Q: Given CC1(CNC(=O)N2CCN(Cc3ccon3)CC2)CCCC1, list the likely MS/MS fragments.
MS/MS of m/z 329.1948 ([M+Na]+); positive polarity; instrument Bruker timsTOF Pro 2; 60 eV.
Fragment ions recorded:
70.066	78	C4H8N+
80.051	9	C5H6N+
83.056	9	C2H8N2Na+
84.069	37	C4H8N2+
97.078	6	C5H9N2+
99.093	100	C5H11N2+
127.087	21	C6H11N2O+
